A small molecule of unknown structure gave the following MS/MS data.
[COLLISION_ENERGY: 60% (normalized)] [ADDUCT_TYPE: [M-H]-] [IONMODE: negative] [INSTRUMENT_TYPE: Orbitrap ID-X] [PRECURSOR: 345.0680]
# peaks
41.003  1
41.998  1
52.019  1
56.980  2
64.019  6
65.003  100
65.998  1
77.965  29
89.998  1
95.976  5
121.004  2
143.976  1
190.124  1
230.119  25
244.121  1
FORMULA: C14H19ClN2O4S
SMILES: CC(NC(=O)c1cc(S(N)(=O)=O)c(Cl)o1)C1CC2CCC1C2
NAME: N-(1-{bicyclo[2.2.1]heptan-2-yl}ethyl)-5-chloro-4-sulfamoylfuran-2-carboxamide
